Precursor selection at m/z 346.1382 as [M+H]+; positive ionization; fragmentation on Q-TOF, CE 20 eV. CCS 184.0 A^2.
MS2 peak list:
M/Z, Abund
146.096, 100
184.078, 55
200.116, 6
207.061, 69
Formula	C15H18F3N3O3
Groups	amide; lactam; alcohol; pyridine; trifluoromethyl
Smiles	OC1CCCCN(CC(=O)NCc2cccc(C(F)(F)F)n2)C1=O
